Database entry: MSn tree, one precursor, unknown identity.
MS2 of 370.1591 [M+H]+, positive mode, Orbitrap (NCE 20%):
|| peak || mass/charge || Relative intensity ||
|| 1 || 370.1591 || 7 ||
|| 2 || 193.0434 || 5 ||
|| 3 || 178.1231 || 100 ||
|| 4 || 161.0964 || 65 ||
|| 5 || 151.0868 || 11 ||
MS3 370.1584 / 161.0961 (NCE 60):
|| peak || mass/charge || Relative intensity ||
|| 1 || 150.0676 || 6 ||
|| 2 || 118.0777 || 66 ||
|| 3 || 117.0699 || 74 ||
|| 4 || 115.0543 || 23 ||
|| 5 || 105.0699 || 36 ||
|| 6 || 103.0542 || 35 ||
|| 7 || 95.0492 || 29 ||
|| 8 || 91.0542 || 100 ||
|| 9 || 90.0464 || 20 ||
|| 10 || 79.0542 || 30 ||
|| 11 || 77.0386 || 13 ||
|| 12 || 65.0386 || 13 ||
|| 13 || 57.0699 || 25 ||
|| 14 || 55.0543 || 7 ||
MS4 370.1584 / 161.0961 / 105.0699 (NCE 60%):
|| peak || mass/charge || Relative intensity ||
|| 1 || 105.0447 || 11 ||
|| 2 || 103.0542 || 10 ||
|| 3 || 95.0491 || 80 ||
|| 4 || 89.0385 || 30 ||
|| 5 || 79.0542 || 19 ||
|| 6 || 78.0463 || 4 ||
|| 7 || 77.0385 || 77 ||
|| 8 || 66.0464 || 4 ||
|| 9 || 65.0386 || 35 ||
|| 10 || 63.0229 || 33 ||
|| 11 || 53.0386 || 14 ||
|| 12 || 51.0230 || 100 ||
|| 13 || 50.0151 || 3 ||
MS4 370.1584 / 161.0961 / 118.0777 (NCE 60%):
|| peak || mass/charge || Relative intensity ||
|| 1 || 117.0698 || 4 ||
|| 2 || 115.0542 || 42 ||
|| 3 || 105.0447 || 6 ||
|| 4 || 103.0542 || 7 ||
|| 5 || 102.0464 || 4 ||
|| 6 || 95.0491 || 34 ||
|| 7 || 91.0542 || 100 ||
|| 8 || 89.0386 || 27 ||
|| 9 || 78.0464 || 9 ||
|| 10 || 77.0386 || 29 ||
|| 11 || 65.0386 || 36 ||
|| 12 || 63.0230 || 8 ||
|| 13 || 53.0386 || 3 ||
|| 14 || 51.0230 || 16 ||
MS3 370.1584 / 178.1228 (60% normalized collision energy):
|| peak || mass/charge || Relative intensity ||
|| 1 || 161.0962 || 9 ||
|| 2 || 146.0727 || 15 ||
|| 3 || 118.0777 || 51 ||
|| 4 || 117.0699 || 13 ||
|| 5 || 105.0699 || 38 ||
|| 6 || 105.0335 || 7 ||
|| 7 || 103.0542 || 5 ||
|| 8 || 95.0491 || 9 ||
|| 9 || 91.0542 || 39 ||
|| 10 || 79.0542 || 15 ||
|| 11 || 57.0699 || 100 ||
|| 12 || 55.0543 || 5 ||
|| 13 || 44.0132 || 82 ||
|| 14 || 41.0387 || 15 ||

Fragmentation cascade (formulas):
C20H24N3O2S+, minus C9H11N3OS gives C11H13O+, minus C3H4O gives C8H9+
C20H24N3O2S+, minus C9H11N3OS gives C11H13O+, minus C2H3O gives C9H10+
C20H24N3O2S+, minus C9H8N2OS gives C11H16NO+
1. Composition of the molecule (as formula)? C20H23N3O2S
2. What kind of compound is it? Benzenoids > Benzene and substituted derivatives > N-phenylthioureas
3. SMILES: CC(=O)Nc1ccc(NC(=S)NC(=O)c2ccc(C(C)(C)C)cc2)cc1
4. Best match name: Tenovin-1
